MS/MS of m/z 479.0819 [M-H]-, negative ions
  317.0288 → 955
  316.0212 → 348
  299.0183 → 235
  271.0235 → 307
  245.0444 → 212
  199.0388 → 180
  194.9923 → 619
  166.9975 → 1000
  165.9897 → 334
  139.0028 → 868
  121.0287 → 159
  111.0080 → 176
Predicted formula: C21H20O13
What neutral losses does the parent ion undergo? C6H10O5 (an anhydrohexose) to 317.0288, C6H12O6 (a hexose) to 299.0183
What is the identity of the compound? Gossypin
What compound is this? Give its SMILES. O=c1c(O)c(-c2ccc(O)c(O)c2)oc2c(OC3OC(CO)C(O)C(O)C3O)c(O)cc(O)c12
Where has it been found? Phedimus kamtschaticus
Instrument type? Orbitrap ID-X
Energy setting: NCE 60
